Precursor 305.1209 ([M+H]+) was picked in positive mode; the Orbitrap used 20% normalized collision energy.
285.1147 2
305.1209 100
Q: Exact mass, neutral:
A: 304.1136
Q: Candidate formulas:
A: C9H22ClFN4O2S (+0.1 ppm), C15H14F2N4O (+0.2 ppm), C15H22F2S2 (+1.7 ppm), C10H12N10O2 (-2.8 ppm), C14H18F2O5 (+4.6 ppm); 21 CHNOPSFCl formulas within 5 ppm
Q: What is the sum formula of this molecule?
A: C15H14F2N4O
Q: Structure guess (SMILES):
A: NC(=O)C1(F)CCN(c2ncnc(-c3ccccc3)c2F)C1
